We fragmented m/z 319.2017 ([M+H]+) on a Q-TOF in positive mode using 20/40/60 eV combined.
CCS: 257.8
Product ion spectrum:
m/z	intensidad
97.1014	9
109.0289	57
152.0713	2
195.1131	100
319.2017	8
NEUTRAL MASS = 318.1943
PRECURSOR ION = C18H27N2O3+
FORMULA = C18H26N2O3
RDBE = 7
SMILES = Cc1cc(C(=O)N2CCN(C(=O)CC3CCCCC3)CC2)co1
